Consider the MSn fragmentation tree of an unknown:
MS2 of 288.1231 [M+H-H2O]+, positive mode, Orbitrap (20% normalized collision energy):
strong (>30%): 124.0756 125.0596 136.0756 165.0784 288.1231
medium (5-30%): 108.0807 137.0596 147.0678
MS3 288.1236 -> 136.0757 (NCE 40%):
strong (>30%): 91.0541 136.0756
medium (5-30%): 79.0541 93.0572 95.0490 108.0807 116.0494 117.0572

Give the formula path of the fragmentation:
C16H18NO4+ -(C8H8O3)-> C8H10NO+
1. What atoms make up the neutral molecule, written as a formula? C16H19NO5
2. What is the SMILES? COc1ccccc1OCC(=O)NCC(C)(O)c1ccco1
